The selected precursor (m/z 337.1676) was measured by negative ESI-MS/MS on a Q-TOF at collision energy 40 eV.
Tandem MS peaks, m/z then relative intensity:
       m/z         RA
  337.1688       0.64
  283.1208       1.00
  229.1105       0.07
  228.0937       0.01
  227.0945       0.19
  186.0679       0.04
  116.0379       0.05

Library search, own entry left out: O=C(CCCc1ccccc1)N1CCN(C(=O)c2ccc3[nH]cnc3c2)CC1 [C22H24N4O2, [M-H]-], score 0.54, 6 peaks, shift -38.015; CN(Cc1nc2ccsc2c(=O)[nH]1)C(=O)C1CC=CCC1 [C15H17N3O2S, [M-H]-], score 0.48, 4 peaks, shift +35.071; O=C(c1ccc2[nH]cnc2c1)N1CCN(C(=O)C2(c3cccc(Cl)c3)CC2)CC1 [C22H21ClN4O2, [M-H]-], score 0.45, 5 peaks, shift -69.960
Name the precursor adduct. [M-H]-
Which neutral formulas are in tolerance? C14H25F3N4S (-1.0 ppm), C19H22N4O2 (+1.8 ppm), C12H27FN6S2 (+7.7 ppm), C15H18N10 (+9.7 ppm); 38 CHNOPSFCl formulas within 10 ppm
Top-ranked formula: C19H22N4O2
Best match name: 5-[4-(cyclohex-3-ene-1-carbonyl)piperazine-1-carbonyl]-1H-1,3-benzodiazole
Identify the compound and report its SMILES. C1CN(C(=O)C2CC=CCC2)CCN1C(=O)c1ccc2[nH]cnc2c1
